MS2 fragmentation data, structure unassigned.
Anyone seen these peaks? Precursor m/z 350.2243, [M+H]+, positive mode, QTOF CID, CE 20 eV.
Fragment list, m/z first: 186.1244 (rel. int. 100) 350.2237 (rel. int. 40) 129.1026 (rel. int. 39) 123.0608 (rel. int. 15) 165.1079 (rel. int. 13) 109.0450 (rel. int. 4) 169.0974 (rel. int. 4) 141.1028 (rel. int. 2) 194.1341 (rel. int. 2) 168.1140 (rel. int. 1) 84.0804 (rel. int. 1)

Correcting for [M+H]+, the parent compound comes out at 350.2243 - 1.0073 = 349.2170 Da.
Mass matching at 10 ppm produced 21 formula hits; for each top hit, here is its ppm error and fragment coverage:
C19H28FN3O2 +1.3 ppm, 99%
C16H29F2N3O3 -1.9 ppm, 80%
C11H27N9O4 -4.5 ppm, 87%
C14H31N5O3S +6.5 ppm, 81%
C16H32FN3O2S -8.3 ppm, 80%
Note: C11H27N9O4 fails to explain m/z 109.0450, but C19H28FN3O2 accounts for it as C7H6F+.
We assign C19H28FN3O2, which fits the MS/MS peaks best (+1.3 ppm; RDBE = 7).
With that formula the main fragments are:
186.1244 C8H16N3O2+, loss of C11H13F
169.0974 C8H13N2O2+, loss of C11H16FN
165.1079 C11H14F+, loss of C8H15N3O2
129.1026 C6H13N2O+, loss of C13H16FNO
123.0608 C8H8F+, loss of C11H21N3O2
109.0450 C7H6F+, loss of C12H23N3O2; fluorobenzyl
Observed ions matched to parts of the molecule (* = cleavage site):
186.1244 *NCC(=O)NC1CCCCNC1=O
169.0974 *CC(=O)NC1CCCCNC1=O
165.1079 *C(c1cccc(F)c1)C(C)(C)C
129.1026 *NC1CCCCNC1=O
Verdict: CC(C)(C)C(NCC(=O)NC1CCCCNC1=O)c1cccc(F)c1 (formula C19H28FN3O2).
